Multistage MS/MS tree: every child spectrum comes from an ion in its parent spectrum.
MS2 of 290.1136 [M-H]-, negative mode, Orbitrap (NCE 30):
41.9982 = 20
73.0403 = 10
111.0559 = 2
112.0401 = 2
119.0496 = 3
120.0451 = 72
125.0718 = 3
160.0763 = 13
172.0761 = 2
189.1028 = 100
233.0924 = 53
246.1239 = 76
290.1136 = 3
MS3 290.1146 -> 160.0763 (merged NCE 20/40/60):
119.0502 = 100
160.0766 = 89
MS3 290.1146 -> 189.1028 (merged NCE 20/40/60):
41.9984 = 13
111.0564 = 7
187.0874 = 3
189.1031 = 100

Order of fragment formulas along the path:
C14H16N3O4- -(C4H6N2O3)-> C10H10NO-
C14H16N3O4- -(C3H3NO3)-> C11H13N2O-
Question: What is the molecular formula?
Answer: C14H17N3O4
Question: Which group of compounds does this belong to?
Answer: Organic acids and derivatives > Carboxylic acids and derivatives
Question: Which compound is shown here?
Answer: Danegaptide
Question: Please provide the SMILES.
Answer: NCC(=O)N1CC(NC(=O)c2ccccc2)CC1C(=O)O
